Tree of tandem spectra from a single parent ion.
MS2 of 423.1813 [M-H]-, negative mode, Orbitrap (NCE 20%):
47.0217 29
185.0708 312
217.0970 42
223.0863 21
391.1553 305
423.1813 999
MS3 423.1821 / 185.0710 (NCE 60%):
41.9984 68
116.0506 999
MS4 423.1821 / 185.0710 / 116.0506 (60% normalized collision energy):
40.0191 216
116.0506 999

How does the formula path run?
C26H23N4O2-, minus C15H14N2O gives C11H9N2O-, minus C3H3NO gives C8H6N-
- Predicted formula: C26H24N4O2
- Tentative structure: COCCn1c(C(=O)NC(c2ccccc2)c2nc3ccccc3[nH]2)cc2ccccc21
